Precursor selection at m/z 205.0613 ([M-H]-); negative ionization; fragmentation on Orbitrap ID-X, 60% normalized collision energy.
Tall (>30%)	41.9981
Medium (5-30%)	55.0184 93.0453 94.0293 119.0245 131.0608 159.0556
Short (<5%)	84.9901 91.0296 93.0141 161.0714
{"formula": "C10H10N2O3", "precursor_ion": "C10H9N2O3-", "fragments": "94.0293 C5H4NO-; 55.0184 C3H3O-; 41.9981 CNO-", "smiles": "CC1(C(=O)O)CC(=O)N=C2C=CC=CN21"}
